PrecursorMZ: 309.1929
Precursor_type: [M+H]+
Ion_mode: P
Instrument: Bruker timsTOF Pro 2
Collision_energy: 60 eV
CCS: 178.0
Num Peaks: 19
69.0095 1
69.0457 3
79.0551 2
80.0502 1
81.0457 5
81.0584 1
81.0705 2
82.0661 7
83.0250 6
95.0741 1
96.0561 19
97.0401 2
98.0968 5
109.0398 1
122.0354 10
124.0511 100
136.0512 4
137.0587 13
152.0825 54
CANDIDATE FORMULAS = C15H24N4O3 (+2.5 ppm), C15H32O2S2 (+4.1 ppm), C10H22F2N8O (-9.2 ppm); 14 CHNOPSFCl formulas within 10 ppm
FORMULA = C15H24N4O3
SMILES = CCc1cc(NC(=O)N2CC(C)C(C)(C(=O)OC)C2)n(C)n1
NAME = methyl (3S,4S)-1-[(3-ethyl-1-methyl-1H-pyrazol-5-yl)carbamoyl]-3,4-dimethylpyrrolidine-3-carboxylate
